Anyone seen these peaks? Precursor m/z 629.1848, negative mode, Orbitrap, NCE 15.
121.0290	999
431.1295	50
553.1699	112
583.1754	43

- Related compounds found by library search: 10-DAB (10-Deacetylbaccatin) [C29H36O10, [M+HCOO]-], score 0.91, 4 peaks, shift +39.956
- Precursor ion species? [M+HCOO]-
- Neutral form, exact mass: 584.1894
- Candidate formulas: C30H35Cl2N4O2P (-1.5 ppm), C21H43Cl2N2O8PS (+1.9 ppm), C25H31F3N6O3S2 (+2.5 ppm), C30H32O12 (-4.8 ppm), C26H43Cl2O6PS (-5.0 ppm); 372 CHNOPSFCl formulas within 5 ppm
- what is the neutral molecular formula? C30H32O12
- RDBE: 15
- NPClassifier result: Terpenoids / Monoterpenoids
- Give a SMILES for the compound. CC12CC3(O)OC(O1)C1(COC(=O)c4ccccc4)C3CC21OC1OC(COC(=O)c2ccccc2)C(O)C(O)C1O
- Name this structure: Benzoylpaeoniflorin
